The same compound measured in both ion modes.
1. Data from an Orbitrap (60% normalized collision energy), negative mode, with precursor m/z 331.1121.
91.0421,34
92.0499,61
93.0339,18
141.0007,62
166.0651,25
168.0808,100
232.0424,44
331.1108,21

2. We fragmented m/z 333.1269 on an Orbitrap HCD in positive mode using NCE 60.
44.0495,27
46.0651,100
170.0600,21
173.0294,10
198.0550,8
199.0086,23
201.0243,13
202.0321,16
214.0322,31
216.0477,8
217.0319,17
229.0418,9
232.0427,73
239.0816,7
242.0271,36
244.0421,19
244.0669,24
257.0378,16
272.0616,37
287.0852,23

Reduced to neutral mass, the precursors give 332.1194 from 331.1121 as [M-H]-; 332.1196 from 333.1269 as [M+H]+.
Question: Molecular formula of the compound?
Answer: C17H20N2O3S
Question: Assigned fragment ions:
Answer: from the [M-H]- precursor, 93.0339 C6H5O-
Question: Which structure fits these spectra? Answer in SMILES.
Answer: CCOC(=O)c1c(-c2ccc(OC)cc2)csc1N=CN(C)C
